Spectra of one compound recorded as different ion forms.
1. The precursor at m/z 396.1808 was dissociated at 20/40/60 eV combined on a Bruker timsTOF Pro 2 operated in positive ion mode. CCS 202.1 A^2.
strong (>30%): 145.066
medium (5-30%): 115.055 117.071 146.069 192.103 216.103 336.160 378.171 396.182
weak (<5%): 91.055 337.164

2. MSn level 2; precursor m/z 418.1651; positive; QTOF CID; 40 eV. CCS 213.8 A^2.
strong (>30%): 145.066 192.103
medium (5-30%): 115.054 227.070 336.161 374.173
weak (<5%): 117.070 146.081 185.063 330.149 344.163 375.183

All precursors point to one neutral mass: 395.1735 from 396.1808 as [M+H]+; 395.1759 from 418.1651 as [M+Na]+.
{"formula": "C23H25NO5", "fragments": "from the [M+H]+ precursor, 336.160 C21H22NO3+; 216.103 C13H14NO2+; 145.066 C10H9O+; 117.071 C9H9+; 115.055 C9H7+", "smiles": "COc1cc2c(cc1OC)C(CC(=O)O)N(C(=O)c1ccc3c(c1)CCC3)CC2", "name": "2-[2-(2,3-dihydro-1H-indene-5-carbonyl)-6,7-dimethoxy-1,2,3,4-tetrahydroisoquinolin-1-yl]acetic acid"}
